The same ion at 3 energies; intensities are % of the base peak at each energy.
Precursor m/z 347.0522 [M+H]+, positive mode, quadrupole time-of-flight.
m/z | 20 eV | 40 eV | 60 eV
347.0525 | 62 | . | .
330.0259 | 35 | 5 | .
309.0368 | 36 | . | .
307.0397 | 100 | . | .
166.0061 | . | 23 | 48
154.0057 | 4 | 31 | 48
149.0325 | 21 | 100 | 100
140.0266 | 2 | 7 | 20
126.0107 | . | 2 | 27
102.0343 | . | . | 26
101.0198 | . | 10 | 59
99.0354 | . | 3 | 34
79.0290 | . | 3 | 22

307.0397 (C13H9ClFN4O2+) rules the low-energy spectrum, and 149.0325 (C5H4F3N2+) rules the high-energy one.
Question: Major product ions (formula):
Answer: 330.0259 C13H8ClF3N3O2+; 307.0397 C13H9ClFN4O2+; 154.0057 C7H5ClNO+; 149.0325 C5H4F3N2+; 126.0107 C6H5ClN+; 102.0343 C7H4N+; 99.0354 C4H4FN2+; 79.0290 C4H3N2+
Question: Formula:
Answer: C13H10ClF3N4O2
Question: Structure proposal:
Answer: NC(=O)c1ccc(NC(=O)Cn2ccc(C(F)(F)F)n2)cc1Cl
Question: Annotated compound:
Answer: 2-chloro-4-{2-[3-(trifluoromethyl)-1H-pyrazol-1-yl]acetamido}benzamide
